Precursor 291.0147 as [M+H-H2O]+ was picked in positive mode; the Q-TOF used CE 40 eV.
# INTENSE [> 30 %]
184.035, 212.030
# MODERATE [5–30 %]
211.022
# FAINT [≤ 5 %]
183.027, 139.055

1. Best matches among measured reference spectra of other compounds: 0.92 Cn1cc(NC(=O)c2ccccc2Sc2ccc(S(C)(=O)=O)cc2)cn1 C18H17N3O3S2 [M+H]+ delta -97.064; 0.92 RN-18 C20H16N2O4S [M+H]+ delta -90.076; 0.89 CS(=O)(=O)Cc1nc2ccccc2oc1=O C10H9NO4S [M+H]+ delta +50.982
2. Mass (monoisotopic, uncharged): 308.0177
3. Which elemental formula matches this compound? C14H12O4S2
4. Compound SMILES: CS(=O)(=O)c1ccc(Sc2ccccc2C(=O)O)cc1
